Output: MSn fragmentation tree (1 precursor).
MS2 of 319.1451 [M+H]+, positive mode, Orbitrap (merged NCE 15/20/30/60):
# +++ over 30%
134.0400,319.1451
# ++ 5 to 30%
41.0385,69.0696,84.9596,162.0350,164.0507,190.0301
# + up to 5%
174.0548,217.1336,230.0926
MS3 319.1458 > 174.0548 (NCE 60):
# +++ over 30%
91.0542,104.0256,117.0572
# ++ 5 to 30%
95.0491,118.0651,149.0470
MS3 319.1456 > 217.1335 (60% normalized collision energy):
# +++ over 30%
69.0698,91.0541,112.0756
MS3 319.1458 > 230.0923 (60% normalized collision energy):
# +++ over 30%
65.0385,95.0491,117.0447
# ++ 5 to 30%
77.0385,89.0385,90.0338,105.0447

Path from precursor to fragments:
C17H20FN2O3+ -(C7H12FNO)-> C10H8NO2+
FORMULA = C17H19FN2O3
SMILES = CCC1(C)COCCN1C(=O)c1cc(=O)[nH]c2ccc(F)cc12
